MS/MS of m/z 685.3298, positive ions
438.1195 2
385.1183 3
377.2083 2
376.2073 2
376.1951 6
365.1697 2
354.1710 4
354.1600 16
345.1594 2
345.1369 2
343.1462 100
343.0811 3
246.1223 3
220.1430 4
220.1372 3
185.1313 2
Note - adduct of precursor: [2M+Na]+
Provide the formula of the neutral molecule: C18H22FN3O2
Compound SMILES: O=C(CCCOc1ccccc1F)N1CCCC(n2cccn2)C1
Instrument: Bruker timsTOF Pro 2
Energy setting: 60 eV
Collision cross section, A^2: 266.2
